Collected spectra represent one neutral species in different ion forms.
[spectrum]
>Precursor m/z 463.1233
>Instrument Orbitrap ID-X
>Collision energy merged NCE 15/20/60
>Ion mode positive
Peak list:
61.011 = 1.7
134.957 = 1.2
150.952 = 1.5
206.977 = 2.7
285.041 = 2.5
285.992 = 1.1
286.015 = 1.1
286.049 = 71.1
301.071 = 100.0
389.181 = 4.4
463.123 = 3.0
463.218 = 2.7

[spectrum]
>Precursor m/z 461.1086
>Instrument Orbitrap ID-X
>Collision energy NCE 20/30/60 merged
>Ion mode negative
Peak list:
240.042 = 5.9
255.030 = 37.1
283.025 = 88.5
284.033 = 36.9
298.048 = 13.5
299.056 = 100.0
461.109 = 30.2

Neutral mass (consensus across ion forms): 462.1160 from 463.1233 as [M+H]+; 462.1159 from 461.1086 as [M-H]-
Formula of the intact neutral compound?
C22H22O11
Write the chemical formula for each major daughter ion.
from the [M-H]- precursor, 299.056 C16H11O6-; 298.048 C16H10O6-; 284.033 C15H8O6-; 283.025 C15H7O6-; 255.030 C14H7O5-
Can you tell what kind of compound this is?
Phenylpropanoids and polyketides > Isoflavonoids
Can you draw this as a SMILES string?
COc1c(OC2OC(CO)C(O)C(O)C2O)cc2occ(-c3ccc(O)cc3)c(=O)c2c1O
Molecule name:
Tectoridin
Known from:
Iris domestica, Iris tectorum, Pueraria montana, Iris spuria and 8 more
